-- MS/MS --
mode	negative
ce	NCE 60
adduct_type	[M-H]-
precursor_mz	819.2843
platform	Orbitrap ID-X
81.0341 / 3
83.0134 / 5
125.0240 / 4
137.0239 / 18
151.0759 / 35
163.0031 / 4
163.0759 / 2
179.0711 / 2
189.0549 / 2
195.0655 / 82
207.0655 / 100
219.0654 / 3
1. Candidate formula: C43H48O16
2. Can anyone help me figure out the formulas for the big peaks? 219.0654 C12H11O4-; 207.0655 C11H11O4-; 195.0655 C10H11O4-; 151.0759 C9H11O2-; 137.0239 C7H5O3-; 125.0240 C6H5O3-; 83.0134 C4H3O2-
3. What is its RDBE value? 20
4. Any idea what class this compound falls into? Diphenylmethanes
5. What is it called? Dryocrassin ABBA
6. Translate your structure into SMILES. C(C)CC(=O)c1c(O)c(CC2=C(O)C(C)(C)C(=O)C(C(C)=O)=C2O)c(O)c(Cc2c(O)c(CC3=C(O)C(C)(C)C(=O)C(C(C)=O)=C3O)c(O)c(C(=O)CCC)c2O)c1O
